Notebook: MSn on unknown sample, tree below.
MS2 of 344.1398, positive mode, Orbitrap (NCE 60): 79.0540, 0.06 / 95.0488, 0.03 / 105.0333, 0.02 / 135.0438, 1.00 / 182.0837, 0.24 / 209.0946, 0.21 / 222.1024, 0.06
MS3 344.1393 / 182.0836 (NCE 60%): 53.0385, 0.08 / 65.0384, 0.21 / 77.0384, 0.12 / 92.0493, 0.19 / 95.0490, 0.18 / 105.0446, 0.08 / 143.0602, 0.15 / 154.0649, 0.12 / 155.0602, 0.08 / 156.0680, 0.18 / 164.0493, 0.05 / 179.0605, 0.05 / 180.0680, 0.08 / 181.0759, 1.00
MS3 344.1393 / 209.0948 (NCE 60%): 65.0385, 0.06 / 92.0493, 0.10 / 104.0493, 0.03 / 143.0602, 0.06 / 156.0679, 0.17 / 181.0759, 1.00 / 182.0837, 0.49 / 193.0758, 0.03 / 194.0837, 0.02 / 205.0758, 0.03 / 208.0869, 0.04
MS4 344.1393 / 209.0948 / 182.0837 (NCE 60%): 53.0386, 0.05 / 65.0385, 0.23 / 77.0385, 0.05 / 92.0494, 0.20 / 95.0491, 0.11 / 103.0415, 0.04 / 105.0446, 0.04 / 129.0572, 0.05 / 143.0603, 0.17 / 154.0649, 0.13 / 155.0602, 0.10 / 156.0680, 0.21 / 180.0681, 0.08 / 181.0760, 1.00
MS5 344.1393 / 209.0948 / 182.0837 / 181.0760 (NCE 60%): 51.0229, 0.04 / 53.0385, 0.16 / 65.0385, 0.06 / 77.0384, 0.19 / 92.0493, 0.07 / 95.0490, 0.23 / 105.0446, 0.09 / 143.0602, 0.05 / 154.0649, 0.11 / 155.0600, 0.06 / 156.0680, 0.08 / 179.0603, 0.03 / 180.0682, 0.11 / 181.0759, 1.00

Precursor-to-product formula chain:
C21H18N3O2+, minus C8H7O2 gives C13H11N3+, minus CHN gives C12H10N2+, minus H gives C12H9N2+
Q: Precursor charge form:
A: [M+H]+
Q: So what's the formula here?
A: C21H17N3O2
Q: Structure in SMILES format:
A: c1cc(NCc2ccc3c(c2)OCO3)cc(-c2nc3ccccc3[nH]2)c1
